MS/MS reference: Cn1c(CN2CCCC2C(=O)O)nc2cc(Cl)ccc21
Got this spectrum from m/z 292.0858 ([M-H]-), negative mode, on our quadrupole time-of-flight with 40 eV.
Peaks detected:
1) [179.0364,143]
2) [165.0232,999]
3) [164.0153,340]
4) [135.9974,71]
5) [135.9937,46]
6) [129.0445,33]
Ion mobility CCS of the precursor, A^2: 171.1
